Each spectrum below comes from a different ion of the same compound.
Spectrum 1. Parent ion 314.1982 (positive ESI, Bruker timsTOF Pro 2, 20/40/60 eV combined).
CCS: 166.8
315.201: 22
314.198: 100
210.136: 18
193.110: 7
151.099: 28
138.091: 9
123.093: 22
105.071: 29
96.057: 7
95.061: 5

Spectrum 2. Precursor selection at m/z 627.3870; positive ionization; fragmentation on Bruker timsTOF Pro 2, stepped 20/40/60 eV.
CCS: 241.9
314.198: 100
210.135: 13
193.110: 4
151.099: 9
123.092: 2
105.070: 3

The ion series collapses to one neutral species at 313.1909 from 314.1982 as [M+H]+, 313.1899 from 627.3870 as [2M+H]+.
- Neutral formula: C17H23N5O
- Write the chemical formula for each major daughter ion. from the [2M+H]+ precursor, 314.198 C17H24N5O+, 210.135 C9H16N5O+, 193.110 C9H13N4O+, 151.099 C7H11N4+, 105.070 C8H9+
- SMILES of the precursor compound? Cc1nnc2n1CCN(CCC(=O)NC(C)c1ccccc1)C2
